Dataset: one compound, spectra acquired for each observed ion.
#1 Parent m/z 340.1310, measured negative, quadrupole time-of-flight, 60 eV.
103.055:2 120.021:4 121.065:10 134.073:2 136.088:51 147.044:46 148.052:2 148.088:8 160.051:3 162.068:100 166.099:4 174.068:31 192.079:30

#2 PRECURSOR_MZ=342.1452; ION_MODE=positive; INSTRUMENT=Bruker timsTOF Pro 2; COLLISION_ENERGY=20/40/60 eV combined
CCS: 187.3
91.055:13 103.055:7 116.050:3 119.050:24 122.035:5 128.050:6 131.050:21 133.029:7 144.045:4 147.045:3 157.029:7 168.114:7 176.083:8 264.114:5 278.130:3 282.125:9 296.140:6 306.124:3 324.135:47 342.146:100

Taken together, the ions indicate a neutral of 341.1383 from 340.1310 as [M-H]-, 341.1379 from 342.1452 as [M+H]+.
{"formula": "C18H19N3O4", "fragments": "from the [M-H]- precursor, 192.079 C9H10N3O2-; 174.068 C9H8N3O-; 162.068 C8H8N3O-; 147.044 C9H7O2-; 136.088 C7H10N3-", "smiles": "O=C1OC(C(=O)Nc2cc(C3CCOCC3)[nH]n2)Cc2ccccc21"}
